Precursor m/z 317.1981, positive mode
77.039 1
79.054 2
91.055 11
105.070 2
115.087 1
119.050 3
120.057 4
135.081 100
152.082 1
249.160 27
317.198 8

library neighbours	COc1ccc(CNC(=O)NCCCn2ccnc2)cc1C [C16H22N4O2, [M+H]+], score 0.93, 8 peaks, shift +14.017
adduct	[M+H]+
formula	C17H24N4O2
diagnostic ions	91.055 = benzyl/tropylium
smiles	COc1ccc(CN(C)C(=O)NCCCn2ccnc2)cc1C
instrument	Bruker timsTOF Pro 2
collision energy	20/40/60 eV combined
ccs	173.2
